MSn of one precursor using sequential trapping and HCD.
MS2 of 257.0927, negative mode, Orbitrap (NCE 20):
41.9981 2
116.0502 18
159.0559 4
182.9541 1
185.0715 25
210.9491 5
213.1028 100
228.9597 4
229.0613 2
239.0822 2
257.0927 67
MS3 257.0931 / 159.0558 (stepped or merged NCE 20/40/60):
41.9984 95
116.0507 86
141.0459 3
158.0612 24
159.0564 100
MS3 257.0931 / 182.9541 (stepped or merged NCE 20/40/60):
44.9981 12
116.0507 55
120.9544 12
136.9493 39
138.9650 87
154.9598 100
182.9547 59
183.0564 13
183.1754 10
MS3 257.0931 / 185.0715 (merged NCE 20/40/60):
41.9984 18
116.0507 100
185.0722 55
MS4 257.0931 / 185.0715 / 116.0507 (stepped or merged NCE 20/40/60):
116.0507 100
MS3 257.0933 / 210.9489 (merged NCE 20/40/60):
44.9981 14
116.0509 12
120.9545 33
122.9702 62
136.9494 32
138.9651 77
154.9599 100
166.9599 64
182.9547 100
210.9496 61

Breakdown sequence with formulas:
C14H13N2O3-, minus C5H6O2 gives C9H7N2O-
C14H13N2O3-, minus C3H4O2 gives C11H9N2O-, minus C3H3NO gives C8H6N-
{"adduct": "[M-H]-", "formula": "C14H14N2O3", "smiles": "O=C(NC1(C(=O)O)CCC1)c1cc2ccccc2[nH]1"}
